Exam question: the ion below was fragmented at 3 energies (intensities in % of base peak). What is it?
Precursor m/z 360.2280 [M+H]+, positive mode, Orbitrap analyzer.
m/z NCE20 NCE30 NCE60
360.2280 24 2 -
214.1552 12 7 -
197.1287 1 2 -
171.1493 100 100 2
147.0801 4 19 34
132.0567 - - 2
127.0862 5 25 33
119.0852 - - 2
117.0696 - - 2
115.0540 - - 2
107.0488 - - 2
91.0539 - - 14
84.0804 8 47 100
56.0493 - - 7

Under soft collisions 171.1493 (C9H19N2O+) leads; under hard collisions 84.0804 (C5H10N+) leads.
1. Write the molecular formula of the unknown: C20H29N3O3
2. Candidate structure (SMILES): COc1cccc2c1CCC2NC(=O)N1CCCC1CN1CCOCC1
